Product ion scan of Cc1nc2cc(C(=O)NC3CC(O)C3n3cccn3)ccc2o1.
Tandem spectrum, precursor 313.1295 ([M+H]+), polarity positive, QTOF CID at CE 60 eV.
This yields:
77.039 49 C6H5+
91.019 999
104.051 206 C7H6N+
132.045 863 C8H6NO+
150.056 28
